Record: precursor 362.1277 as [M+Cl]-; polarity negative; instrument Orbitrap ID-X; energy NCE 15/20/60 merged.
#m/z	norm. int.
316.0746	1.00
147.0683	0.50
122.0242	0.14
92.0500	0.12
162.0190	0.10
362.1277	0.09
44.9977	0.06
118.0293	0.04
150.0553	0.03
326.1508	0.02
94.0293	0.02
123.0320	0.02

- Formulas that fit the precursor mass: C18H21N3O3 (0.0 ppm), C9H23FN7O3P (-0.3 ppm), C16H23F2N3S (+0.7 ppm), C12H27Cl2N5O (-3.0 ppm); 18 CHNOPSFCl formulas within 5 ppm
- Which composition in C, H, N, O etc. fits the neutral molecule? C18H21N3O3
- Ion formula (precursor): C18H21ClN3O3-
- Fragment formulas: 150.0553 C8H8NO2-, 122.0242 C6H4NO2-, 118.0293 C7H4NO-
- Structure, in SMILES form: Cc1ccc(OCC(=O)NCCCNC(=O)c2cccnc2)cc1
- Common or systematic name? N-[3-(2-p-Tolyloxy-acetylamino)-propyl]-nicotinamide
